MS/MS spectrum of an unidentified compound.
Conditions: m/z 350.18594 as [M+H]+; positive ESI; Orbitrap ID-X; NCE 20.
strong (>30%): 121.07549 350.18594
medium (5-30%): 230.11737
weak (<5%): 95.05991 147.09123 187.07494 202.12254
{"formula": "C21H23N3O2", "smiles": "c1c(CN2CCN(c3ccccn3)CC2)c2c(C)cc(C)cc2oc1=O", "name": "5,7-dimethyl-4-{[4-(pyridin-2-yl)piperazin-1-yl]methyl}-2H-chromen-2-one"}
